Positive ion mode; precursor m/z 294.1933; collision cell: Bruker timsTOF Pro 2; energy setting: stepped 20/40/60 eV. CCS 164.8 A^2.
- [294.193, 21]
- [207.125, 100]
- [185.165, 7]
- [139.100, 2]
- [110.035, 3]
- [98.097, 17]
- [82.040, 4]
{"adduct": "[M+H]+", "candidate_formulas": "C11H24FN5O3 (-1.0 ppm), C12H28N3O3P (-2.7 ppm), C14H23N5O2 (+2.9 ppm), C13H28ClN3O2 (-3.3 ppm), C13H27NO6 (+7.5 ppm); 9 CHNOPSFCl formulas within 10 ppm", "formula": "C14H23N5O2", "smiles": "O=C(Cc1nc[nH]n1)N1CCCCC1CN1CCOCC1", "name": "1-{2-[(morpholin-4-yl)methyl]piperidin-1-yl}-2-(1H-1,2,4-triazol-3-yl)ethan-1-one"}
